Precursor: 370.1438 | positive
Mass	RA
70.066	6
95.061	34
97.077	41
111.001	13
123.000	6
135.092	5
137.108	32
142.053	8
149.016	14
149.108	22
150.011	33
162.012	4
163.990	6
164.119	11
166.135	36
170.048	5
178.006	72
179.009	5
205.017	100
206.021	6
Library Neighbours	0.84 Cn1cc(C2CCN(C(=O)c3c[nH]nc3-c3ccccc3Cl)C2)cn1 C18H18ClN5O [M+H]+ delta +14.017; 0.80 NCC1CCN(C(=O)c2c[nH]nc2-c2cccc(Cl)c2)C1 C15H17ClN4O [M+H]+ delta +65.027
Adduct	[M+H]+
Formula	C19H20ClN5O
Fragments	205.017 C10H6ClN2O+, 166.135 C9H16N3+, 164.119 C9H14N3+, 149.108 C9H13N2+, 137.108 C8H13N2+, 111.001 C6H4Cl+, 97.077 C5H9N2+, 95.061 C5H7N2+
Smiles	Cc1cc(C2CCCN(C(=O)c3c[nH]nc3-c3cccc(Cl)c3)C2)[nH]n1
Instrument	Bruker timsTOF Pro 2
Collision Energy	60 eV
Ccs	179.3
